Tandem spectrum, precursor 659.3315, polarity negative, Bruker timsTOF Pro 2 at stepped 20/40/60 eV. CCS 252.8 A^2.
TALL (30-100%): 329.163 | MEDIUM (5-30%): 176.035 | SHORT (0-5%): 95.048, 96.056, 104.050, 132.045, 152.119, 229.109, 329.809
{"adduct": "[2M-H]-", "formula": "C17H22N4O3", "smiles": "CC(CC)n1ncc(NC(=O)NCc2cccc(C(=O)O)c2)c1C", "name": "3-[({[1-(butan-2-yl)-5-methyl-1H-pyrazol-4-yl]carbamoyl}amino)methyl]benzoic acid"}
